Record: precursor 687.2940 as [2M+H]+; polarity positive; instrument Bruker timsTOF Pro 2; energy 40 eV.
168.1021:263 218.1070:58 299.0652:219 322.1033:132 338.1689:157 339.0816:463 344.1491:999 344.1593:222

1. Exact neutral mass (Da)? 343.1420
2. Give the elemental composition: C19H21NO5
3. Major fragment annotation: 344.1491 C19H22NO5+; 168.1021 C9H14NO2+
4. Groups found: amide; methoxy; benzene ring; morpholine
5. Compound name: 5-methoxy-2-[5-methyl-2-(2-methylphenyl)morpholine-4-carbonyl]-4H-pyran-4-one
6. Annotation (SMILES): COc1coc(C(=O)N2CC(c3ccccc3C)OCC2C)cc1=O
